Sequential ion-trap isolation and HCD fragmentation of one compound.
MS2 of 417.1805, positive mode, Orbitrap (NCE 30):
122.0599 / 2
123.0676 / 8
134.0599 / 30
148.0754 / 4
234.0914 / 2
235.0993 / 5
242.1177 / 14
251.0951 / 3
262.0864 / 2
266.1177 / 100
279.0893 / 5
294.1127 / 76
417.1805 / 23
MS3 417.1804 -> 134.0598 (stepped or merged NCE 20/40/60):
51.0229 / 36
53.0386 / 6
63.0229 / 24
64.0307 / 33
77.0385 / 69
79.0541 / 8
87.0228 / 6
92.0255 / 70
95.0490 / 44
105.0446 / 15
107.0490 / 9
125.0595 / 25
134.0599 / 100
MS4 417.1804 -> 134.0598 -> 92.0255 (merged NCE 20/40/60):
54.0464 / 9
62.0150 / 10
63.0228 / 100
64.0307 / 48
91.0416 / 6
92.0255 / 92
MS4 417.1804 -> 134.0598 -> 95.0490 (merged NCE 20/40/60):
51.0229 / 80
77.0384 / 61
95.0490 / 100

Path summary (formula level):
C25H25N2O4+ -(C17H17NO3)-> C8H8NO+ -(C2H4N)-> C6H4O+
C25H25N2O4+ -(C17H17NO3)-> C8H8NO+ -(C2HN)-> C6H7O+
1. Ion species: [M+H]+
2. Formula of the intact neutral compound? C25H24N2O4
3. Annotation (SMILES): COc1ccc(NC2=CC(c3cccc(OC)c3)N(c3ccc(OC)cc3)C2=O)cc1
